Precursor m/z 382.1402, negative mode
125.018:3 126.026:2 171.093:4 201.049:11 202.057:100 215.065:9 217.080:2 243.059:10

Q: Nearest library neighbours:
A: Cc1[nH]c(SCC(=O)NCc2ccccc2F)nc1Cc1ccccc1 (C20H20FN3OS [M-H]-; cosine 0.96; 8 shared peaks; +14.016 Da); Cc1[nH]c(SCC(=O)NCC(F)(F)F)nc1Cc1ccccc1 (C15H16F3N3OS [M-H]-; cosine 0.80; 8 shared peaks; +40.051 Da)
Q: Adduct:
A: [M-H]-
Q: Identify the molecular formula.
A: C21H22FN3OS
Q: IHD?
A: 12
Q: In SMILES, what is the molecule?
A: Cc1[nH]c(SCC(=O)NCCc2ccccc2F)nc1Cc1ccccc1
Q: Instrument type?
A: Bruker timsTOF Pro 2
Q: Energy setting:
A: 40 eV
Q: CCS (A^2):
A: 198.5
